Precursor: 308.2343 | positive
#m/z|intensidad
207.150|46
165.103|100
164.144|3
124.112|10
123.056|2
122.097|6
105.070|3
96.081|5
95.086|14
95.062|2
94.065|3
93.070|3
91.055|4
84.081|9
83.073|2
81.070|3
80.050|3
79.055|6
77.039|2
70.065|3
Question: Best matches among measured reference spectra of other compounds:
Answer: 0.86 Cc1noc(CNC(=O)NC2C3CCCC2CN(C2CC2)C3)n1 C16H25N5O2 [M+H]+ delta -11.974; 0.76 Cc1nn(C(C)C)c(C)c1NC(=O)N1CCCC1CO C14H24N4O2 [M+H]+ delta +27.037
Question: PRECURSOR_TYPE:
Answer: [M+H]+
Question: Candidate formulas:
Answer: C14H30FN3O3 (-0.3 ppm), C10H29N9S (+1.2 ppm), C15H34NO3P (-2.0 ppm), C16H34ClNO2 (-2.6 ppm), C17H29N3O2 (+3.4 ppm); 10 CHNOPSFCl formulas within 10 ppm
Question: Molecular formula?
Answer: C17H29N3O2
Question: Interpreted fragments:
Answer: 207.150 C12H19N2O+; 165.103 C9H13N2O+; 124.112 C8H14N+; 95.086 C7H11+; 84.081 C5H10N+
Question: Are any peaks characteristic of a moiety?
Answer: 84.081 = tetrahydropyridinium (piperidine type)
Question: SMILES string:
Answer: O=C(NC1C2CCCC1CN(C1CC1)C2)N1CCCC(O)C1
Question: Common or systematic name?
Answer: N-{3-cyclopropyl-3-azabicyclo[3.3.1]nonan-9-yl}-3-hydroxypiperidine-1-carboxamide
Question: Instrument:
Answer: Bruker timsTOF Pro 2
Question: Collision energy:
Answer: 60 eV
Question: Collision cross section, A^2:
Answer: 176.5
